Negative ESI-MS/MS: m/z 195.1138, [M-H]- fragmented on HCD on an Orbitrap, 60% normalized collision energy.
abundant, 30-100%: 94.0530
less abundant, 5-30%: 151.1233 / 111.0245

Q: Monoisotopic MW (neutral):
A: 196.1212
Q: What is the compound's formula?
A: C10H16N2O2
Q: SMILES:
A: CC(C)(C)Cc1cn[nH]c1CC(=O)O
